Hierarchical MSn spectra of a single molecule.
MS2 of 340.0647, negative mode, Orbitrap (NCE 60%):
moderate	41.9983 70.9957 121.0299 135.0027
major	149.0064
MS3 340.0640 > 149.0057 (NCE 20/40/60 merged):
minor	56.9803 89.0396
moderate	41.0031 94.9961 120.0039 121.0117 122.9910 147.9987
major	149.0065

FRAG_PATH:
C18H14NO4S- -(C10H9NO3)-> C8H5OS-
Question: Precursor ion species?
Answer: [M-H]-
Question: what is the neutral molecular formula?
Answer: C18H15NO4S
Question: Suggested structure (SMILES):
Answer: c1cc(-c2csc(CNC(=O)c3ccc(C(=O)OC)cc3)c2)co1
